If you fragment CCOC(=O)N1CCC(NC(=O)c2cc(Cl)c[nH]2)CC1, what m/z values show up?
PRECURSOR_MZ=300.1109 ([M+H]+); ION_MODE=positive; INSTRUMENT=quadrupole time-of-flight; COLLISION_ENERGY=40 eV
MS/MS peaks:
x: [82.066, 84.082, 99.056, 99.995, 102.011, 110.060, 112.113, 127.087, 127.990, 128.071, 145.017, 156.102]
rel: [4, 100, 9, 15, 6, 4, 15, 65, 76, 73, 3, 27]
ann: ["C5H8N+", "C5H10N+", null, "C4H3ClN+", "C4H5ClN+", "C6H8NO+", "C7H14N+", "C6H11N2O+", "C5H3ClNO+", "C6H10NO2+", "C5H6ClN2O+", "C8H14NO2+"]
